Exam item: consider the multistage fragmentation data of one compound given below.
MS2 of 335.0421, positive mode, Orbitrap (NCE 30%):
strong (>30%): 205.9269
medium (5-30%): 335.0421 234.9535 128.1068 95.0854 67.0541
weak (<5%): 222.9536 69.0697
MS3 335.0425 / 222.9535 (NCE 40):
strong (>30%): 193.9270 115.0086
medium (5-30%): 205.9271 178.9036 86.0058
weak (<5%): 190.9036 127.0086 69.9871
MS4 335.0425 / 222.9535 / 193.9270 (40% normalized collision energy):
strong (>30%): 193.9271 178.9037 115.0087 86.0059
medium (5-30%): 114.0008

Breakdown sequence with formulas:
C12H20BrN2O2S+, minus C7H12O gives C5H8BrN2OS+, minus CH3N gives C4H5BrNOS+
- Adduct: [M+H]+
- Formula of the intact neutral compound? C12H19BrN2O2S
- Tentative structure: COc1nsc(CNCC(CO)CC2CC2)c1Br
